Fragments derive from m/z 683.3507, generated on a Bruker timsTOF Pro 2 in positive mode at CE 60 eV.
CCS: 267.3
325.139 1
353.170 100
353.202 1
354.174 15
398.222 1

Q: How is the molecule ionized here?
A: [2M+Na]+
Q: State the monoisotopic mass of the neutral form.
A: 330.1804
Q: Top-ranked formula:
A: C16H22N6O2
Q: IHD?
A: 9
Q: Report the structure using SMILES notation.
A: COC1CC(c2nc(C)n[nH]2)N(C(=O)c2cnn(C3CCC3)c2)C1
